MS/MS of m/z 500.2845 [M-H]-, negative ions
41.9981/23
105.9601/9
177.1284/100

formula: C29H43NO4S
fragments: 177.1284 C12H17O-, 105.9601 CNO3S-, 41.9981 CNO-
class: Lipids and lipid-like molecules > Prenol lipids > Monoterpenoids
smiles: CC(C)c1cc(C(C)C)c(CC(=O)NS(=O)(=O)Oc2c(C(C)C)cccc2C(C)C)c(C(C)C)c1
name: Avasimibe
instrument: Orbitrap ID-X
collision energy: 45% (normalized)
